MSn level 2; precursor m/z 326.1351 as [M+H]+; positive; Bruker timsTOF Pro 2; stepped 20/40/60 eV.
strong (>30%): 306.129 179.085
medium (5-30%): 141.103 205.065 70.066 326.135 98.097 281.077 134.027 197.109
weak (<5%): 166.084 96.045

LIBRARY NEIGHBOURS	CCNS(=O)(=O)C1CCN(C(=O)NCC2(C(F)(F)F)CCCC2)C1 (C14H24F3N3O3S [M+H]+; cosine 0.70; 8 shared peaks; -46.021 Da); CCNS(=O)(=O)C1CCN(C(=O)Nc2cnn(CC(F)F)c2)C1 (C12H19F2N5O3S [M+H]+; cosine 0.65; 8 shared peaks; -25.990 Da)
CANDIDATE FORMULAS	C12H21F2N3O3S (+2.0 ppm), C13H14F3N7 (+4.8 ppm), C7H19F4N7OS (-9.1 ppm); 46 CHNOPSFCl formulas within 10 ppm
FORMULA	C12H21F2N3O3S
FRAGMENTS	306.129 C12H21FN3O3S+; 281.077 C10H15F2N2O3S+; 205.065 C7H13N2O3S+; 197.109 C10H14FN2O+; 179.085 C6H15N2O2S+; 141.103 C7H13N2O+; 134.027 C4H8NO2S+; 70.066 C4H8N+
SMILES	CCNS(=O)(=O)C1CCN(C(=O)NCC2(C(F)F)CC2)C1
